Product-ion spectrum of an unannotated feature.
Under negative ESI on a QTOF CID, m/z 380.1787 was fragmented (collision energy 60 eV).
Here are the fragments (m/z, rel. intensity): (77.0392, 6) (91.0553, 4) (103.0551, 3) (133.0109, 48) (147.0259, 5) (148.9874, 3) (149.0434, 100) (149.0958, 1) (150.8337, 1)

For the [M-H]- case the neutral comes to 380.1787 + 1.0073 = 381.1860 Da.
Formula: C22H27N3OS, -4.0 ppm, RDBE 11 (one of 62 candidates at 10 ppm).
Assign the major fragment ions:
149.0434 C9H9S-, loss of C13H17N3O
147.0259 C9H7S-, loss of C13H19N3O
133.0109 C8H5S-, loss of C14H21N3O
91.0553 C7H7-, loss of C15H19N3OS
77.0392 C6H5-, loss of C16H21N3OS
Here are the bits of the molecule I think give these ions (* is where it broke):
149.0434 *C1CCSc2ccccc21
147.0259 *C1CCSc2ccccc21
133.0109 *CCSc1ccccc1*
77.0392 *c1ccccc1*
We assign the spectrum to N-{2-[1-(pyridin-4-yl)piperidin-4-yl]ethyl}-3,4-dihydro-2H-1-benzothiopyran-4-carboxamide, formula C22H27N3OS, SMILES O=C(NCCC1CCN(c2ccncc2)CC1)C1CCSc2ccccc21.
Stereochemistry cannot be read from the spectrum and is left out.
